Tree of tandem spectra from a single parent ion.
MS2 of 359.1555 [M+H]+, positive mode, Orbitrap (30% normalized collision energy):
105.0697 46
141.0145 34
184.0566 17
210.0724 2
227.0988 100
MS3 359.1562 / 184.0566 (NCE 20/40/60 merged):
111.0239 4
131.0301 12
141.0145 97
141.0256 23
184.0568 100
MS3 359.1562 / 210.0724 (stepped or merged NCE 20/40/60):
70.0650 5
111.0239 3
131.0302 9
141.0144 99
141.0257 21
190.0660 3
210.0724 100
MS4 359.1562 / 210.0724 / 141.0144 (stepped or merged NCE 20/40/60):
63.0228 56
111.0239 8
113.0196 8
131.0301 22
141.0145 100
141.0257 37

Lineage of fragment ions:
C20H21F2N2O2+, minus C11H13NO gives C9H8F2NO+
C20H21F2N2O2+, minus C9H11NO gives C11H10F2NO+, minus C4H7N gives C7H3F2O+
1. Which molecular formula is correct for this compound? C20H20F2N2O2
2. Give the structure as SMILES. C(=O)(c1ccc(F)cc1F)N1CCN(C(=O)Cc2ccc(C)cc2)CC1
